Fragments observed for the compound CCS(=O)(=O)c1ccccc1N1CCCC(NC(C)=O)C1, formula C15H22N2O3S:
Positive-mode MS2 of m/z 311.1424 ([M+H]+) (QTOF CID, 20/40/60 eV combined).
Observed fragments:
84.081	45	C5H10N+
126.092	82	C7H12NO+
158.097	8	C11H12N+
159.105	18	C11H13N+
198.059	9	C9H12NO2S+
218.142	15	C13H18N2O+
252.106	31	C13H18NO2S+
311.143	100	C15H23N2O3S+
Collision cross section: 165.0
